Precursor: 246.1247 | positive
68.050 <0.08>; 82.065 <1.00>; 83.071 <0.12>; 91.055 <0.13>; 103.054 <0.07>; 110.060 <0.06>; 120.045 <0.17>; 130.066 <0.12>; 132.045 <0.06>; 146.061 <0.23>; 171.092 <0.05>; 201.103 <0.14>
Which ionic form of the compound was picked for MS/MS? [M+H]+
Composition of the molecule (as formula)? C13H15N3O2
Please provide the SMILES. N#Cc1ccccc1OCCNC1(C(N)=O)CC1
Which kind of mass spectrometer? Bruker timsTOF Pro 2
CE: 40 eV
CCS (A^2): 154.2
